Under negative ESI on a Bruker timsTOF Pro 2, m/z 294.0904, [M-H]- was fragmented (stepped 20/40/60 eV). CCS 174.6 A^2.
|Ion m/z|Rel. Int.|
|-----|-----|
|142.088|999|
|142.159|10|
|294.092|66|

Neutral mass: 295.0975. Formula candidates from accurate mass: C15H18ClNO3 (+0.5 ppm), C10H19Cl2N5O (+3.4 ppm), C11H11F2N7O (-5.6 ppm); 34 CHNOPSFCl formulas within 10 ppm. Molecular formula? C15H18ClNO3. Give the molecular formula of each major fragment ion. 142.088 C7H12NO2-. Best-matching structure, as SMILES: c1(Cl)ccc(CC(=O)NC2(C(=O)O)CCCCC2)cc1.
